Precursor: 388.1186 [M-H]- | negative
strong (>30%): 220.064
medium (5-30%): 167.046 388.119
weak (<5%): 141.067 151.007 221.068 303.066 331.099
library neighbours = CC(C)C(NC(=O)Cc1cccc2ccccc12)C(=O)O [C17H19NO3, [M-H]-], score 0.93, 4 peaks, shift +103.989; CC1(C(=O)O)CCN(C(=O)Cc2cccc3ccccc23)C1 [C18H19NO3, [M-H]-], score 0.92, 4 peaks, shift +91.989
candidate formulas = C18H20ClN5O3 (+1.1 ppm), C12H24FN3O8S (-2.4 ppm), C27H19NS (+5.3 ppm); 120 CHNOPSFCl formulas within 10 ppm
formula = C18H20ClN5O3
precursor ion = C18H19ClN5O3-
fragments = 220.064 C11H11ClN3-; 167.046 C7H7N2O3-
smiles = CN1C(=O)CCC(NC(=O)N2CCN(c3ccc(C#N)cc3Cl)CC2)C1=O
instrument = Bruker timsTOF Pro 2
collision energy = 20 eV
ccs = 196.7
